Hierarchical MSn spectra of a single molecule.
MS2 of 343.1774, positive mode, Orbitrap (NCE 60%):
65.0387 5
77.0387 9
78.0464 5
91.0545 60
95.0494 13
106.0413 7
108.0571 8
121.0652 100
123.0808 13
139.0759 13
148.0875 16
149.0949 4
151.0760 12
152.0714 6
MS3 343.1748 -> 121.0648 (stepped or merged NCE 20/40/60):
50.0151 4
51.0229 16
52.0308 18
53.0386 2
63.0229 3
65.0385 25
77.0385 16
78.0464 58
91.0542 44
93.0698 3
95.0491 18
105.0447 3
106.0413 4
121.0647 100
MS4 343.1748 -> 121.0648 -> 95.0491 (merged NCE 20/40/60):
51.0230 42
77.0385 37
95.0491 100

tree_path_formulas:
C18H23N4O3+ -(C10H14N4O2)-> C8H9O+ -(C2H2)-> C6H7O+
Q: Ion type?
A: [M+H]+
Q: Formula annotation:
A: C18H22N4O3
Q: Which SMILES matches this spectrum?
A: COc1ccc(OC)c(CNC(=O)c2ccnc(N3CCCC3)n2)c1
